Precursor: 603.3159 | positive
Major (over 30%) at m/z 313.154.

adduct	[2M+Na]+
formula	C16H22N2O3
precursor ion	C32H44N4NaO6+
rdbe	7
instrument	Bruker timsTOF Pro 2
collision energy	60 eV
ccs	242.1
